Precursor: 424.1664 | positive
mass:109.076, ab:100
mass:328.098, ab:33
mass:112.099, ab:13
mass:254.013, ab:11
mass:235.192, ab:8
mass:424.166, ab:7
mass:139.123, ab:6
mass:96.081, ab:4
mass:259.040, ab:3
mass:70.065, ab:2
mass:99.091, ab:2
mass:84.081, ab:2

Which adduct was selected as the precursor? [M+H]+
Formula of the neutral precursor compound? C20H27Cl2N5O
Deduced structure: CCn1ccnc1CN1CCCN(C(C)C(=O)Nc2cccc(Cl)c2Cl)CC1
Which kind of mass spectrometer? Orbitrap ID-X
Energy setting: NCE 30%
